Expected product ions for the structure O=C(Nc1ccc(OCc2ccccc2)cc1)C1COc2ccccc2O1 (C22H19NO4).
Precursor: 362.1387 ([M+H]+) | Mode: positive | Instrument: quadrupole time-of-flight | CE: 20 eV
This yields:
strong (>30%): 91.0544 [C7H7+] 362.1389 [C22H20NO4+]
medium (5-30%): 135.0447 [C8H7O2+] 183.0813 [C13H11O+] 200.1075 [C13H14NO+]
weak (<5%): 110.0603 [C6H8NO+] 225.0911 [C15H13O2+] 254.1180 [C16H16NO2+] 284.0928 [C16H14NO4+] 334.1445 [C21H20NO3+]
Ion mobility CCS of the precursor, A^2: 192.2
